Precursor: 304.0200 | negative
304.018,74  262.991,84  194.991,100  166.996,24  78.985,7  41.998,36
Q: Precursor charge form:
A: [M-H]-
Q: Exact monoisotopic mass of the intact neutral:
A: 305.0270
Q: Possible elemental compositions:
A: C13H8FN3O3S (+0.8 ppm), C9H7N9S2 (+2.3 ppm), C8H3F4N7O2 (-3.8 ppm), C10H6F3N3O5 (+4.3 ppm), C7H11Cl2F2N5O2 (+4.9 ppm); 32 CHNOPSFCl formulas within 5 ppm
Q: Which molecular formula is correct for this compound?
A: C13H8FN3O3S
Q: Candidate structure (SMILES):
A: Cc1nnc2sc(=C(O)c3ccc(F)cc3)c(=O)n2c1=O
Q: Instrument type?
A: Orbitrap ID-X
Q: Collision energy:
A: 30% (normalized)
